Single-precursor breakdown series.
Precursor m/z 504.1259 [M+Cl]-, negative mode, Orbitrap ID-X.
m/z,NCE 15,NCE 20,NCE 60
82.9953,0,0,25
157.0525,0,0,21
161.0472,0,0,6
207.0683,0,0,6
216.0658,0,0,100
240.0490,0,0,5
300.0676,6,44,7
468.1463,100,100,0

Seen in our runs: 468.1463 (C25H26NO6S-) tops the low-energy scan, 216.0658 (C12H10NO3-) tops the high-energy scan.
1. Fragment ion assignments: 468.1463 C25H26NO6S-, 216.0658 C12H10NO3-
2. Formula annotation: C25H27NO6S
3. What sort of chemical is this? Phenylquinolines
4. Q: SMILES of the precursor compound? COC(=O)C1=C(C)NC2=C(C(=O)CC(c3cccs3)C2)C1c1ccc(OC)c(OC)c1OC
